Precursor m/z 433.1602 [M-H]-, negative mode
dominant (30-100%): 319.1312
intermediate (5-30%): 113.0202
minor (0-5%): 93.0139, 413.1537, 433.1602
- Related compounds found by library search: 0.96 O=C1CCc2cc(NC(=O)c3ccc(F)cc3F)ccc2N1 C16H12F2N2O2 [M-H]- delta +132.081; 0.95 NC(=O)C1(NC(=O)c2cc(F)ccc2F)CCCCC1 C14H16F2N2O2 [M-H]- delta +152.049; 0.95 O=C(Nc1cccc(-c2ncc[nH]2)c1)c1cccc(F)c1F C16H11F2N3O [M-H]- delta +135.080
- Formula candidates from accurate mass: C12H23ClF4N10O (-1.4 ppm), C23H20F2N6O (+1.9 ppm), C16H28FN6O3PS (+2.2 ppm), C28H22F4 (+3.9 ppm), C21H30F3O2PS (+4.3 ppm); 101 CHNOPSFCl formulas within 5 ppm
- Composition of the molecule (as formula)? C23H20F2N6O
- What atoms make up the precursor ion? C23H19F2N6O-
- Give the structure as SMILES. Cc1nn(-c2ccc(Nc3ccc(NC(=O)c4c(F)cccc4F)cc3)nn2)c(C)c1C
- MS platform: Orbitrap ID-X
- Which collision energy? NCE 30%
